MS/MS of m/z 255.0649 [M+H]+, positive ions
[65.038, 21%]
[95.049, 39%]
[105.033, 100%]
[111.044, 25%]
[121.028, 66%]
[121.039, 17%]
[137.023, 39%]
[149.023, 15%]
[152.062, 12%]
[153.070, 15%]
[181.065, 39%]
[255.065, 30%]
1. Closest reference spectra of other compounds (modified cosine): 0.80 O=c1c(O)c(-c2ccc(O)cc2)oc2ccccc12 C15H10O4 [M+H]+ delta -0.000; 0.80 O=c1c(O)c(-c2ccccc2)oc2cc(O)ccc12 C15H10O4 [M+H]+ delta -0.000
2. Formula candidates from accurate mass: C15H10O4 (-1.1 ppm), C6H12FN4O4P (-1.6 ppm), C10H19ClOS2 (+4.1 ppm), C8H16ClN2O3P (-4.3 ppm), C10H13F3O2S (-4.8 ppm); 17 CHNOPSFCl formulas within 5 ppm
3. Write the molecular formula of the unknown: C15H10O4
4. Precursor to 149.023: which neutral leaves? C7H6O
5. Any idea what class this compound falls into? Flavonoids
6. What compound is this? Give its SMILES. O=c1c(O)c(-c2ccccc2)oc2ccc(O)cc12
7. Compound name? 3,6-Dihydroxyflavone
8. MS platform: Orbitrap ID-X
9. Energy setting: NCE 60%
